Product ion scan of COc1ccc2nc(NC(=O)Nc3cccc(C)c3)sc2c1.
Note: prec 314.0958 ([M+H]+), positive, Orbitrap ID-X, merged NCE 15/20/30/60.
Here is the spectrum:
MAJOR:
314.0959 / 181.0428 / 166.0192
MODERATE:
207.0223 / 138.0243
MINOR:
191.9985 / 150.0242 / 108.0805
